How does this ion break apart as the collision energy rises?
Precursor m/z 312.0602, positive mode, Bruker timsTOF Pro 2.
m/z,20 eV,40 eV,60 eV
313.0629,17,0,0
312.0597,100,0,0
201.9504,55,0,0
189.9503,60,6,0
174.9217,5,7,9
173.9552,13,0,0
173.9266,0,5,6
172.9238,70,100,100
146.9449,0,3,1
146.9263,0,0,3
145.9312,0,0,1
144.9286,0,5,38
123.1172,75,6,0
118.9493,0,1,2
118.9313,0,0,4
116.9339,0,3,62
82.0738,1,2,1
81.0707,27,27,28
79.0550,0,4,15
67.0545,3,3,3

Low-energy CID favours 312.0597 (C14H19BrNO2+), whereas high-energy CID favours 172.9238 (C5H2BrO2+).
Question: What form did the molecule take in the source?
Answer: [M+H-H2O]+
Question: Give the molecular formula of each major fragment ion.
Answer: 201.9504 C6H5BrNO2+, 189.9503 C5H5BrNO2+, 173.9552 C5H5BrNO+, 172.9238 C5H2BrO2+, 144.9286 C4H2BrO+, 123.1172 C9H15+, 116.9339 C3H2Br+, 81.0707 C6H9+
Question: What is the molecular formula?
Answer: C14H20BrNO3
Question: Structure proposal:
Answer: CC(O)(CNC(=O)c1coc(Br)c1)C1CCCCC1
